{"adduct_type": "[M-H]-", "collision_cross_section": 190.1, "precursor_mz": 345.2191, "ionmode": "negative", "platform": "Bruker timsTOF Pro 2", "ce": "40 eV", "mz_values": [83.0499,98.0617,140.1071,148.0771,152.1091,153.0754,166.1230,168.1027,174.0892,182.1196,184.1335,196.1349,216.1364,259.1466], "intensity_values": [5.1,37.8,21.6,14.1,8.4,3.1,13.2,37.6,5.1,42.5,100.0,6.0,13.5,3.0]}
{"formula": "C20H30N2O3", "fragments": "184.1335 C10H18NO2-; 182.1196 C10H16NO2-; 168.1027 C9H14NO2-; 166.1230 C10H16NO-; 152.1091 C9H14NO-; 148.0771 C9H10NO-; 140.1071 C8H14NO-; 98.0617 C5H8NO-", "smiles": "Cc1cc(C)cc(C(=O)N2CCCC(C(=O)NC(C)(C)C(C)O)C2)c1"}
